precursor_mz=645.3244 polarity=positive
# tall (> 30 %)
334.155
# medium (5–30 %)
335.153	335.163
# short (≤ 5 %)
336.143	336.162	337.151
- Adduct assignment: [2M+Na]+
- What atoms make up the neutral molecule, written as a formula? C15H25N3O2S
- Instrument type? Bruker timsTOF Pro 2
- Which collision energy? 20/40/60 eV combined
- CCS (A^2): 263.4
